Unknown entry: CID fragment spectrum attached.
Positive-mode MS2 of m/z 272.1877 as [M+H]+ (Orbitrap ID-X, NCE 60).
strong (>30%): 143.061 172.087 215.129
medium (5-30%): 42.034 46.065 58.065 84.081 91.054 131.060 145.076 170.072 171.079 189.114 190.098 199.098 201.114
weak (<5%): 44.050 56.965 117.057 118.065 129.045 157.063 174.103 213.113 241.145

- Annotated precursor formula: C15H22N5+
- Candidate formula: C15H21N5
- What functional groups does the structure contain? tertiary amine, aniline nitrogen, benzene ring, piperazine, pyrimidine
- Structural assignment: CN1CCN(c2nc(N(C)C)c3ccccc3n2)CC1
